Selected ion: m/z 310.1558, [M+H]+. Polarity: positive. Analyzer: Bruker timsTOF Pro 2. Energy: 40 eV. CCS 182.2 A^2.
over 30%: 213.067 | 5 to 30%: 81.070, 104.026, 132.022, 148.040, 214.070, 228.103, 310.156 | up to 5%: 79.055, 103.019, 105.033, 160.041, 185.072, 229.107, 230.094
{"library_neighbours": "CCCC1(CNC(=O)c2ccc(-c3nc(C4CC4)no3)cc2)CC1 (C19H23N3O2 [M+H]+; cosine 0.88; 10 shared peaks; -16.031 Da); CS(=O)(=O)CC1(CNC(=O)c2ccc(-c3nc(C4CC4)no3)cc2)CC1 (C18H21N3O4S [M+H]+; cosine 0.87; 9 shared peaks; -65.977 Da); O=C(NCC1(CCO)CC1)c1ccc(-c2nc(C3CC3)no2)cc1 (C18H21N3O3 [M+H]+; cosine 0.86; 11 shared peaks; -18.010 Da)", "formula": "C18H19N3O2", "name": "2-[4-(3-cyclopropyl-1,2,4-oxadiazol-5-yl)benzoyl]-2-azabicyclo[2.2.1]heptane", "smiles": "O=C(c1ccc(-c2nc(C3CC3)no2)cc1)N1CC2CCC1C2"}
